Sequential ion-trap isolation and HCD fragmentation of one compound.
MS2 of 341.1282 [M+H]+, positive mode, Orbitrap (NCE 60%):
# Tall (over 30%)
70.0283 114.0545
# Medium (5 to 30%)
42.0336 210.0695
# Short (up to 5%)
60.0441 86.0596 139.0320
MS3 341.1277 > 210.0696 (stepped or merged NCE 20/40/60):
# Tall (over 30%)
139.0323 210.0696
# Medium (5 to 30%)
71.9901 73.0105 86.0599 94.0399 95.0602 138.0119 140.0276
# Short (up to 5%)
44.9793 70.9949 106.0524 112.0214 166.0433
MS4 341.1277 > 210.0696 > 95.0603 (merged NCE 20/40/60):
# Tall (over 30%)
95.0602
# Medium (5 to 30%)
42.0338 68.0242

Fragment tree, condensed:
C14H21N4O4S+ -(C5H9NO3)-> C9H12N3OS+ -(C4H5NOS)-> C5H7N2+
Formula	C14H20N4O4S
Smiles	Cc1cnc(N(C(=O)N2CCOCC2)C(=O)N2CCOCC2)s1
Name	N-(5-methyl-1,3-thiazol-2-yl)-N-(morpholine-4-carbonyl)morpholine-4-carboxamide
